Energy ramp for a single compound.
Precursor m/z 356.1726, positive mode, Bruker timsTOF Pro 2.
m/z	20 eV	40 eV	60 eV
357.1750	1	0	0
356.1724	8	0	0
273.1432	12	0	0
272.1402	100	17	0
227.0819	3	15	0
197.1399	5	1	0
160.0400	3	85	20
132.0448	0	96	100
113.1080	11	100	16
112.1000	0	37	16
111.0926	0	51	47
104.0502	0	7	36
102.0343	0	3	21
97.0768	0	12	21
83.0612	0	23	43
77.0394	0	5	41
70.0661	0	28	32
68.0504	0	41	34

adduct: [M+NH4]+
formula: C18H18N4O3
smiles: CN(C)C(=O)c1cccc(NC(=O)Cn2c(=O)[nH]c3ccccc32)c1
name: N,N-dimethyl-3-[2-(2-oxo-2,3-dihydro-1H-1,3-benzodiazol-1-yl)acetamido]benzamide
